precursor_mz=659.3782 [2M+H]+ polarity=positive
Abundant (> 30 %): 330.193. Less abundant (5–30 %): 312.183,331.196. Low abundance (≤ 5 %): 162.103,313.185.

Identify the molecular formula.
C17H23N5O2
What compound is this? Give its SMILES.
CCc1cncc(C(=O)NCC2CC(c3nncn3C)CC2O)c1
Which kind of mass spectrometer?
Bruker timsTOF Pro 2
Energy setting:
40 eV
CCS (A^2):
246.9
